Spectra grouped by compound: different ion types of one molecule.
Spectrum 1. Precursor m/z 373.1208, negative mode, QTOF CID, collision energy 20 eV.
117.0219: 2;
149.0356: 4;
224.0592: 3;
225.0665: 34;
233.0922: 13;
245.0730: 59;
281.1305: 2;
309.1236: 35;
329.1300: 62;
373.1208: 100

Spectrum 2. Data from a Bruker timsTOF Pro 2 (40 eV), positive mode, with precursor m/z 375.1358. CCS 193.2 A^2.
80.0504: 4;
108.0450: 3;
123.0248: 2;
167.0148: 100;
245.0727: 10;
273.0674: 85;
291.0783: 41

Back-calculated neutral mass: 374.1281 from 373.1208 as [M-H]-; 374.1285 from 375.1358 as [M+H]+.
- Write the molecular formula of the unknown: C19H19FN2O5
- Propose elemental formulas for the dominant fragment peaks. from the [M+H]+ precursor, 291.0783 C14H12FN2O4+, 273.0674 C14H10FN2O3+, 245.0727 C13H10FN2O2+, 167.0148 C8H4FO3+
- Please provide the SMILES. O=C(O)c1ccc(C(=O)NCc2ccnc(OC3CCOCC3)c2)c(F)c1
- What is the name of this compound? 3-fluoro-4-({[2-(oxan-4-yloxy)pyridin-4-yl]methyl}carbamoyl)benzoic acid
